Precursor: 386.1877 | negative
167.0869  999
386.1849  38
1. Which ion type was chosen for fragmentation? [M-H]-
2. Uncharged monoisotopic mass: 387.1947
3. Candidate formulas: C24H25N3O2 (+0.8 ppm), C16H35ClFN3S2 (+1.2 ppm), C12H28F2N7O3P (-2.5 ppm), C20H31ClFNO3 (-6.9 ppm); 73 CHNOPSFCl formulas within 10 ppm
4. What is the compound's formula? C24H25N3O2
5. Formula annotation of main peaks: 167.0869 C13H11-
6. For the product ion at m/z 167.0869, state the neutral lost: C11H13N3O2
7. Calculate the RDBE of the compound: 14
8. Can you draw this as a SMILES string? O=C(Cc1ccc(-c2ccccc2)cc1)NCc1cccnc1N1CCOCC1
9. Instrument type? Bruker timsTOF Pro 2
10. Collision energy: 20 eV
11. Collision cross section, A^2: 203.6
